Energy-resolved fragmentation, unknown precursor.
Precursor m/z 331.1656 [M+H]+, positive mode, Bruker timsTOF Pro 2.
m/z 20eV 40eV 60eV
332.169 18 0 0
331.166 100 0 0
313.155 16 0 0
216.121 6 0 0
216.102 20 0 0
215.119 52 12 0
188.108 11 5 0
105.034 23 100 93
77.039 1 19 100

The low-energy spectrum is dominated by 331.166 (C18H23N2O4+), the high-energy spectrum by 77.039 (C6H5+).
Suggest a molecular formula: C18H22N2O4
Elucidated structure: O=C(NCC1(C(=O)O)CC1)C1CCN(C(=O)c2ccccc2)CC1
